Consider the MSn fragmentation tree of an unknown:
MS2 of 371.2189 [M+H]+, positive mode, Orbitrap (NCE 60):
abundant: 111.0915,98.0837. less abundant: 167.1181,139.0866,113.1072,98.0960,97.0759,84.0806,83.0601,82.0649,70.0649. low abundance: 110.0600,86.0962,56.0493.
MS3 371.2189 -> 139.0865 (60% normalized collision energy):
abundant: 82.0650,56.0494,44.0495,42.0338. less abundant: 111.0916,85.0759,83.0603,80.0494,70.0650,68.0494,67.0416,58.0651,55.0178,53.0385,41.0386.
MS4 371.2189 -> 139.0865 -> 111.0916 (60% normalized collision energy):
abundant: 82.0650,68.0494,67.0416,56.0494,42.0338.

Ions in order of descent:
C19H27N6O2+ -(C12H16N4O)-> C7H11N2O+ -(CO)-> C6H11N2+
Molecular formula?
C19H26N6O2
Proposed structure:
O=C(CN1CCN(Cc2nc(-c3ccccn3)no2)CC1)N1CCCCC1
